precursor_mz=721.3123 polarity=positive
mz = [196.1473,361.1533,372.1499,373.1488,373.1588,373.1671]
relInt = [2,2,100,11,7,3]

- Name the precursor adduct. [2M+Na]+
- Which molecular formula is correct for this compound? C15H22F3N3O3
- Give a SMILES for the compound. CC(OCC(F)(F)F)C(=O)N1CCCC(c2noc(C(C)C)n2)C1
- Instrument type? Bruker timsTOF Pro 2
- Collision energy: 60 eV
- Collision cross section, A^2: 257.4
